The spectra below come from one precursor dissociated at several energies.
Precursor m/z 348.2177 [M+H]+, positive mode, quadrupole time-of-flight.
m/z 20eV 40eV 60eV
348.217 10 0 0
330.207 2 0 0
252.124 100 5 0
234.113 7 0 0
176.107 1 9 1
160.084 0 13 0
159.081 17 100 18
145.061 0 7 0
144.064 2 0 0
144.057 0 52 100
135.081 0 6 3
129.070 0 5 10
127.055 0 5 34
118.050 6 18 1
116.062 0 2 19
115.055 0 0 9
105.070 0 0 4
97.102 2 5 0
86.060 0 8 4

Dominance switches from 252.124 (C13H18NO4+) to 144.057 (C10H8O+) across the collision energy range.
Top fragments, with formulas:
252.124 C13H18NO4+; 159.081 C11H11O+; 144.057 C10H8O+; 129.070 C10H9+; 127.055 C10H7+; 118.050 C4H8NO3+; 116.062 C9H8+
Candidate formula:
C20H29NO4
Which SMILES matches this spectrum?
c1(OC)cccc(C2CC(O)CN2C(=O)COC2CCC(C)CC2)c1
